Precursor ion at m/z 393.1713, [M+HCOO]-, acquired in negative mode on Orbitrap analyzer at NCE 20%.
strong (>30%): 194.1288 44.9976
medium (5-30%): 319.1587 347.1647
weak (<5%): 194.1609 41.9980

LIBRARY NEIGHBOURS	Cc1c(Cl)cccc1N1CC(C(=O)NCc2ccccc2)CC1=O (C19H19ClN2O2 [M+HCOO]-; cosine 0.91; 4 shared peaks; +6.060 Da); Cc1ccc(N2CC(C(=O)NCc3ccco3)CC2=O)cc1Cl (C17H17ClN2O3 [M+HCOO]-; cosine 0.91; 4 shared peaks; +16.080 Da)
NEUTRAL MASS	348.1732
FORMULA	C16H24N6OS
NEUTRAL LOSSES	CH2O2 (formic acid from the adduct) to 347.1647
RDBE	8
GROUPS	amide, thiazole
SMILES	n1c(C)csc1CCNC(=O)CC1(Cn2cnnn2)CCCCC1
